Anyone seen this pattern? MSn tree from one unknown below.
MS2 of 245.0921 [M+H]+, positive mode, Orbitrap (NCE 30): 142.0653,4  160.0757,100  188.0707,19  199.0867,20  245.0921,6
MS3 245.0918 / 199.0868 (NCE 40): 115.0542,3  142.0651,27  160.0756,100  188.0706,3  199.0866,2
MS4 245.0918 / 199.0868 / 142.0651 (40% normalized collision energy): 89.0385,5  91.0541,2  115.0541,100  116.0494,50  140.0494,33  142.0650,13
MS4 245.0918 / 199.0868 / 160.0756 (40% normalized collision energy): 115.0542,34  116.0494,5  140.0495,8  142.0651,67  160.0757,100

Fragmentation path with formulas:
C13H13N2O3+, minus CH2O2 gives C12H11N2O+, minus C2H3NO gives C10H8N+
C13H13N2O3+, minus CH2O2 gives C12H11N2O+, minus C2HN gives C10H10NO+
Candidate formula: C13H12N2O3
Structural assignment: c1cccc2c(C)cc(C(=O)NCC(=O)O)nc12
